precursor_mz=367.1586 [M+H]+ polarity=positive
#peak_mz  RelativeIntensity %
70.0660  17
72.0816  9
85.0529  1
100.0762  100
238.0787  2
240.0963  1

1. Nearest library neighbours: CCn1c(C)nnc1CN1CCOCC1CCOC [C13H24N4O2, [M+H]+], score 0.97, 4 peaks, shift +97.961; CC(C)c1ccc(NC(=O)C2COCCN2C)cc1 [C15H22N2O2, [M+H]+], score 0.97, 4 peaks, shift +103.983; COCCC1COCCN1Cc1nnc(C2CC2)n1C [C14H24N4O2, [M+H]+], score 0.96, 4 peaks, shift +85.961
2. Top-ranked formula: C17H20F2N4O3
3. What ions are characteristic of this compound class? 100.0762 = methylene-morpholinium
4. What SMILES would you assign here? CN1CCOC(c2nc(-c3cc(F)c(N4CCOCC4)c(F)c3)no2)C1
5. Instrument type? Bruker timsTOF Pro 2
6. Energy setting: 40 eV
7. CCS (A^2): 201.4
